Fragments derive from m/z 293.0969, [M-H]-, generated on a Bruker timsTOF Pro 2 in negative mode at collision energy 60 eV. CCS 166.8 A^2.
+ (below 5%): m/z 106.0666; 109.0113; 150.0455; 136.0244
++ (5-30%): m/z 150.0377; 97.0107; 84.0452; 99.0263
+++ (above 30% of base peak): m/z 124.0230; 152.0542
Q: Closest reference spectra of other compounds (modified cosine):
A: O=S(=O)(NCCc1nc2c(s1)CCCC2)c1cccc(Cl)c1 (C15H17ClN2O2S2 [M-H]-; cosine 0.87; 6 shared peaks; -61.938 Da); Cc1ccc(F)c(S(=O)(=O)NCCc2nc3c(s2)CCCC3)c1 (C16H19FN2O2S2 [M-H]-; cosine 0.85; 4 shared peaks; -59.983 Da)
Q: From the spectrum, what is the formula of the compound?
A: C14H18N2O3S
Q: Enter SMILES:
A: O=C(O)C1CC1C(=O)NCCc1nc2c(s1)CCCC2
